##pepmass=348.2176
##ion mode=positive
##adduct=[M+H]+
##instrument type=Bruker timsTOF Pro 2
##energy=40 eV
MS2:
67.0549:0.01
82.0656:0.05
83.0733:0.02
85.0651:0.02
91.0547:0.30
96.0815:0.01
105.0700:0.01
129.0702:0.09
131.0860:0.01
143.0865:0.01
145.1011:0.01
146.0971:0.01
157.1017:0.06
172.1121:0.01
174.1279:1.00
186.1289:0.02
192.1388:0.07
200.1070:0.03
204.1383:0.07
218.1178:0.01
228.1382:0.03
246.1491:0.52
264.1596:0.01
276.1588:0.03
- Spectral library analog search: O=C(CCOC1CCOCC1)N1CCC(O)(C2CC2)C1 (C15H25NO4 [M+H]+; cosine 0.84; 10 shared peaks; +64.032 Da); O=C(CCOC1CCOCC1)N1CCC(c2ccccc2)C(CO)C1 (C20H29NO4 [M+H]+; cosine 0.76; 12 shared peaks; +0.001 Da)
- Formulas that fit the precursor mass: C20H29NO4 (+1.9 ppm), C18H31F2NOS (+2.5 ppm), C13H26FN7O3 (+6.4 ppm), C20H30ClN3 (-7.2 ppm), C15H27F2N5O2 (-8.5 ppm); 22 CHNOPSFCl formulas within 10 ppm
- Give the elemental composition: C20H29NO4
- Please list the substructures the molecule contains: amide, alcohol, benzene ring, piperidine
- Annotated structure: O=C(CCOC1CCOCC1)N1CCCC(CO)(c2ccccc2)C1
- Compound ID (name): 1-[3-(hydroxymethyl)-3-phenylpiperidin-1-yl]-3-(oxan-4-yloxy)propan-1-one
